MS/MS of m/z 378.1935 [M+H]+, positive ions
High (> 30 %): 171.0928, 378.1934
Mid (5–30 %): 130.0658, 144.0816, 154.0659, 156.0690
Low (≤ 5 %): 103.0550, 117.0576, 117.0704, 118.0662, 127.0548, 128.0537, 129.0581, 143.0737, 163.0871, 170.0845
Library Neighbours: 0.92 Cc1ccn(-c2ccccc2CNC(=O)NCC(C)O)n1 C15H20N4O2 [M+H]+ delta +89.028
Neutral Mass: 377.1852
Candidate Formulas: C14H29F2NO8 (+0.3 ppm), C15H28ClF4N3O (+1.4 ppm), C21H23N5O2 (+2.8 ppm), C13H27N7O4S (+4.5 ppm), C21H28FNO2S (+9.9 ppm); 60 CHNOPSFCl formulas within 10 ppm
Formula: C21H23N5O2
Fragments: 171.0928 C11H11N2+; 156.0690 C10H8N2+; 130.0658 C9H8N+
Name: N-{[2-(3-methyl-1H-pyrazol-1-yl)phenyl]methyl}-4-(morpholin-4-yl)pyridine-2-carboxamide
Smiles: Cc1ccn(-c2ccccc2CNC(=O)c2cc(N3CCOCC3)ccn2)n1
Instrument: Bruker timsTOF Pro 2
Collision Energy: stepped 20/40/60 eV
Ccs: 192.0
